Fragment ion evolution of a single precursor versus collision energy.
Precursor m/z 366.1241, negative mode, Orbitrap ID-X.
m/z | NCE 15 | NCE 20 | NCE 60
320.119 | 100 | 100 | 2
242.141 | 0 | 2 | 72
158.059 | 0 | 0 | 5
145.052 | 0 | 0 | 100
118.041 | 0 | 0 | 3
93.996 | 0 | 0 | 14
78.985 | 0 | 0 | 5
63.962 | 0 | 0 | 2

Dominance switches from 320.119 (C14H18N5O2S-) to 145.052 (C7H5N4-) across the collision energy range.
Ionized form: [M+HCOO]-. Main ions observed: 320.119 C14H18N5O2S-; 242.141 C13H16N5-; 145.052 C7H5N4-; 93.996 CH4NO2S-. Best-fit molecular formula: C14H19N5O2S. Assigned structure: CS(=O)(=O)N1CCC(CNc2ncnc3cnccc23)CC1.
